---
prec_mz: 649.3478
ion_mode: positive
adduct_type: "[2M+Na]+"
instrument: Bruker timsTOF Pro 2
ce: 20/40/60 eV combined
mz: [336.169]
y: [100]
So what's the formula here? C18H23N3O2
Main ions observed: 336.169 C18H23N3NaO2+
